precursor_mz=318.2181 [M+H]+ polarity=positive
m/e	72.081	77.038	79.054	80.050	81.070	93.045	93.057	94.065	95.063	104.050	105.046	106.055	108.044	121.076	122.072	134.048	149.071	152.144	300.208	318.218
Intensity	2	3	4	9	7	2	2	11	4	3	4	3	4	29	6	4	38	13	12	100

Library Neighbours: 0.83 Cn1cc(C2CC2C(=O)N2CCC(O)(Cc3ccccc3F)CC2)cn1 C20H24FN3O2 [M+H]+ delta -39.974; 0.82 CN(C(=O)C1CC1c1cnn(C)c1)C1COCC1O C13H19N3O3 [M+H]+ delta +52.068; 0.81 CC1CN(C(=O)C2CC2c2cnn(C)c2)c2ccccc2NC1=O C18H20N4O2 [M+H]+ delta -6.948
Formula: C18H27N3O2
Smiles: Cn1cc(C2CC2C(=O)N2CC(C)(C)OC3(CCCC3)C2)cn1
Name: 7,7-dimethyl-9-[(1R,2R)-2-(1-methyl-1H-pyrazol-4-yl)cyclopropanecarbonyl]-6-oxa-9-azaspiro[4.5]decane
Instrument: Bruker timsTOF Pro 2
Collision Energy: stepped 20/40/60 eV
Ccs: 191.5
